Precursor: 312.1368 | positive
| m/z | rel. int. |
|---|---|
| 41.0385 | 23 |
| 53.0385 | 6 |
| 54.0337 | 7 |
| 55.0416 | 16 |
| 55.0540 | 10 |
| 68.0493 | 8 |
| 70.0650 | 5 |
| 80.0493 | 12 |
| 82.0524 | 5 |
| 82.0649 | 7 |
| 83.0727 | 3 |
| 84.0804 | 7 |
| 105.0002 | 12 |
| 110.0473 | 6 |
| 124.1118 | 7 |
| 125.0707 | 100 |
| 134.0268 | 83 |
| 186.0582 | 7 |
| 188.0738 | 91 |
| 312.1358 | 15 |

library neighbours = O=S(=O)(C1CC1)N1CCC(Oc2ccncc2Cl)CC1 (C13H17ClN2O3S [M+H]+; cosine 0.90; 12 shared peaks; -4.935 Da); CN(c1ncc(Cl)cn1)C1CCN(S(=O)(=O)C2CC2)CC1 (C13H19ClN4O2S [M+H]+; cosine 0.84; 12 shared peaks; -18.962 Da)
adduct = [M+H]+
neutral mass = 311.1304
candidate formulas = C17H17F4N (-0.6 ppm), C12H23FNO5P (-0.8 ppm), C16H22ClNO3 (+2.3 ppm), C14H21N3O3S (-2.7 ppm), C22H17NO (-4.8 ppm); 16 CHNOPSFCl formulas within 5 ppm
formula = C14H21N3O3S
fragments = 188.0738 C8H14NO2S+, 134.0268 C4H8NO2S+, 125.0707 C6H9N2O+, 105.0002 C3H5O2S+, 80.0493 C5H6N+, 55.0540 C4H7+, 55.0416 C3H5N+, 41.0385 C3H5+
diagnostic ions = 84.0804 = tetrahydropyridinium (piperidine type)
smiles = CCc1cnc(OC2CCN(S(=O)(=O)C3CC3)CC2)nc1
instrument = Orbitrap ID-X, MSn scans merged into one pseudo-MS2
collision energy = merged NCE 15/20/40/60
